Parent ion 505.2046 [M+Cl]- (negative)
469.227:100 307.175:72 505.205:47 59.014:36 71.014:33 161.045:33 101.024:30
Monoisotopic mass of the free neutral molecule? 470.2363. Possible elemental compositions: C13H34F4N10S2 (+1.4 ppm), C20H38O12 (-2.4 ppm), C19H36ClF5N2O3 (+3.7 ppm), C24H36ClF5O (-4.9 ppm); 84 CHNOPSFCl formulas within 5 ppm. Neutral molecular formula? C20H38O12. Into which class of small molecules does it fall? Lipids and lipid-like molecules > Fatty Acyls > Fatty acyl glycosides. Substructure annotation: alcohol; glycoside. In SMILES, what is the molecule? CC(C)CCC(O)CCOC1OC(CO)C(O)C(O)C1OC1OC(CO)C(O)C(O)C1O. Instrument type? Orbitrap ID-X. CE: merged NCE 20/30/60.
